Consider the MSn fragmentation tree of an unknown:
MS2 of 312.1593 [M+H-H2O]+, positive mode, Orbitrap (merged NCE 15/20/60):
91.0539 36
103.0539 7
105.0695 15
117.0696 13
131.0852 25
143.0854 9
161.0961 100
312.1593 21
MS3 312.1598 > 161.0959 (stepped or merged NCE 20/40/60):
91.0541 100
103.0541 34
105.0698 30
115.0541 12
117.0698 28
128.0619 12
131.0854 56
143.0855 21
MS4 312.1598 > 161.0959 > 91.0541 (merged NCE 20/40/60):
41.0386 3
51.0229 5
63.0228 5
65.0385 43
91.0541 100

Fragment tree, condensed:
C19H22NO3+ -(C8H9NO2)-> C11H13O+ -(C4H6O)-> C7H7+
Formula: C19H23NO4
Smiles: Cc1ccc(C(O)CNC(=O)C2(c3ccccc3)CCOCC2)o1
